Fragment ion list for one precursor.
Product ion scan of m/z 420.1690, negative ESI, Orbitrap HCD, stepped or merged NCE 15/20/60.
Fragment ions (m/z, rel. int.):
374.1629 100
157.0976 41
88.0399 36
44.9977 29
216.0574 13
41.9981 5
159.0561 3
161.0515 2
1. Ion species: [M+HCOO]-
2. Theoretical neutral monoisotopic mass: 375.1707
3. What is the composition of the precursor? C19H23FN5O5-
4. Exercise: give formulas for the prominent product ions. 374.1629 C18H21FN5O3-; 216.0574 C11H7FN3O-; 159.0561 C9H7N2O-; 157.0976 C7H13N2O2-; 88.0399 C3H6NO2-; 41.9981 CNO-
5. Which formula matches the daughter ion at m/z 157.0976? C7H13N2O2-
6. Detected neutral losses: CH2O2 (formic acid from the adduct) to 374.1629
7. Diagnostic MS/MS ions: 41.9981 = cyanate
8. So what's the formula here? C18H22FN5O3
9. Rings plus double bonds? 10
10. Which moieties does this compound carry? amide; methoxy; urea; benzene ring; piperazine; imidazole; aryl fluoride
11. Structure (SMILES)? COCC(=O)N1CCN(C(=O)NCc2ccc(-n3ccnc3)c(F)c2)CC1
